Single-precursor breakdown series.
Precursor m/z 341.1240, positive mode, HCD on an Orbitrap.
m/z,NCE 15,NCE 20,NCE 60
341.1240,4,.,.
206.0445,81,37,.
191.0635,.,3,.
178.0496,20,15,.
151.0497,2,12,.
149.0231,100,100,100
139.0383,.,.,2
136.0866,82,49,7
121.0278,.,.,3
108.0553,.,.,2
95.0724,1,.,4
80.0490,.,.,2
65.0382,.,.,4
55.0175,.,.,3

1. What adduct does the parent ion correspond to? [M+H]+
2. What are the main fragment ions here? 178.0496 C9H8NO3+; 149.0231 C8H5O3+; 136.0866 C7H10N3+
3. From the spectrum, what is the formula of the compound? C17H16N4O4
4. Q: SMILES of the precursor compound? CCn1cccc1-c1noc(CNC(=O)c2ccc3c(c2)OCO3)n1
